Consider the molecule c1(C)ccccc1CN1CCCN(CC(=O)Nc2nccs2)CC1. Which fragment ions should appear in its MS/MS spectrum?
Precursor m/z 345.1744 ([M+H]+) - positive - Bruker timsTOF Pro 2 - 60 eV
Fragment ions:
- above 30% of base peak: 105.0714 [C8H9+]
- 5-30%: 77.0384 [C6H5+], 79.0552 [C6H7+], 97.0775 [C5H9N2+], 103.0547 [C8H7+], 190.0877
CCS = 179.5
